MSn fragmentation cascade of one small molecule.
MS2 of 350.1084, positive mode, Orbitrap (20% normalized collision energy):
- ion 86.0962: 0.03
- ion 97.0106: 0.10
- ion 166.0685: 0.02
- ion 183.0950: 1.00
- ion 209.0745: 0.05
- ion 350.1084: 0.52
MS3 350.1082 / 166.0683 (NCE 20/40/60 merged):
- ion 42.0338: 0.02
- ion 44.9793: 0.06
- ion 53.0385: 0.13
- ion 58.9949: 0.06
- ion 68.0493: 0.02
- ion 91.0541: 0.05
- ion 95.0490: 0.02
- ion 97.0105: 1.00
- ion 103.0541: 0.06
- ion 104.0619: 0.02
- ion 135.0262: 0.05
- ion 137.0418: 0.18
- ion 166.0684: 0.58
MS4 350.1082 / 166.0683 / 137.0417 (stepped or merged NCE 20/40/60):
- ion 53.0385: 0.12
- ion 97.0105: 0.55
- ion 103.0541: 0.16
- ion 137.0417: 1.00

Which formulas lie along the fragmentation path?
C17H21ClN3OS+, minus C8H9ClN2O gives C9H12NS+, minus CH3N gives C8H9S+
Which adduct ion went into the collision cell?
[M+H]+
Chemical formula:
C17H20ClN3OS
Give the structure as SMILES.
O=C(NCc1ccc(Cl)cc1)NC1CCN(Cc2ccsc2)C1
